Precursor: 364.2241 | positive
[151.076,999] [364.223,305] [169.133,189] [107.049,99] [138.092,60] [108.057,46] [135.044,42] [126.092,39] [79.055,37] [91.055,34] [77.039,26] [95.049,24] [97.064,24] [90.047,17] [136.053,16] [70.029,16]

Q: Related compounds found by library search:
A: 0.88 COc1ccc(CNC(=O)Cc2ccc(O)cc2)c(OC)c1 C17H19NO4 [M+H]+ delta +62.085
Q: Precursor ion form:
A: [M+H]+
Q: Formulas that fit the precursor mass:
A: C19H29N3O4 (+2.8 ppm), C17H31F2N3OS (+3.4 ppm), C14H29F4N3O3 (+6.4 ppm), C14H27F2N7O2 (-7.2 ppm); 29 CHNOPSFCl formulas within 10 ppm
Q: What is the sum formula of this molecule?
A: C19H29N3O4
Q: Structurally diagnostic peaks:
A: 107.049 = hydroxybenzyl, 91.055 = benzyl/tropylium, 77.039 = phenyl
Q: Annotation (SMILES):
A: O=C(NC)C1CCCC1NC(C)C(=O)NCc1ccc(OC)c(OC)c1
Q: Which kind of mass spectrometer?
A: Bruker timsTOF Pro 2
Q: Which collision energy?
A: stepped 20/40/60 eV
Q: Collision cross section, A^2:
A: 191.5
